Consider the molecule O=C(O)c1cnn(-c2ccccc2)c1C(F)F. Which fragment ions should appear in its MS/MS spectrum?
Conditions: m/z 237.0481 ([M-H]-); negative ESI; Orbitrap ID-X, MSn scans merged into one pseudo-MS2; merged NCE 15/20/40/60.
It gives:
42.9987 (5.0%); 50.0033 (68.9%); 92.0504 (13.5%)
97.0205 (19.8%) [C4H2FN2-]; 100.0003 (3.8%) [C4F2N-]; 116.0504 (10.4%)
117.0268 (4.3%) [C4H3F2N2-]; 126.0347 (5.0%) [C9H4N-]; 146.0407 (21.8%)
153.0455 (4.3%) [C10H5N2-]; 166.0471 (2.9%); 172.0439 (9.2%) [C10H5FN2-]
173.0512 (100.0%) [C10H6FN2-]; 193.0576 (62.6%) [C10H7F2N2-]; 237.0473 (19.4%) [C11H7F2N2O2-]
